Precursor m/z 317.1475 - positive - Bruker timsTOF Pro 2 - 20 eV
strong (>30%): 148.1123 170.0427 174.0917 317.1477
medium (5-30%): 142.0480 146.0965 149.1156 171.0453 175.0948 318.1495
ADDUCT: [M+H]+
FORMULA: C15H19F3N2O2
SMILES: C1CC1c1[nH]c(C2CC2)cc1C(=O)N(C)CC(O)C(F)(F)F
